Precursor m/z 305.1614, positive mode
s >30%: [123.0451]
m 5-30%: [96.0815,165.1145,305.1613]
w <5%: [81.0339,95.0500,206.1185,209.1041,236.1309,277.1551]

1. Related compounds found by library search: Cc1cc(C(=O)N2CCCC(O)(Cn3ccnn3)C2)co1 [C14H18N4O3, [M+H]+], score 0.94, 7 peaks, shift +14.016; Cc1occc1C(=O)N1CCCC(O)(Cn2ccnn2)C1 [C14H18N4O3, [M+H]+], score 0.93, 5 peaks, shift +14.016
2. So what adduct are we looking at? [M+H]+
3. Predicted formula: C15H20N4O3
4. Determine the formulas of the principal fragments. 165.1145 C8H13N4+, 123.0451 C7H7O2+, 96.0815 C6H10N+
5. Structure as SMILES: Cc1cc(C(=O)N2CCCC(O)(Cn3ccnn3)C2)c(C)o1
6. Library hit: 1-(2,5-dimethylfuran-3-carbonyl)-3-[(1H-1,2,3-triazol-1-yl)methyl]piperidin-3-ol
7. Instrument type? Bruker timsTOF Pro 2
8. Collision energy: 20/40/60 eV combined
9. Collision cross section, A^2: 168.5
